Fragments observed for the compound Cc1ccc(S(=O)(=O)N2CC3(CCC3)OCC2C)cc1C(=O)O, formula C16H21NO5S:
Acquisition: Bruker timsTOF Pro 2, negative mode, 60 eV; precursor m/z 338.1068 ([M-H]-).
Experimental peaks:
abundant (>30%):
63.963	138.092
less abundant (5-30%):
140.105	204.071
low abundance (<5%):
96.047	108.046	120.082	124.075	204.076	204.081
Ion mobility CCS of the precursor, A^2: 178.9
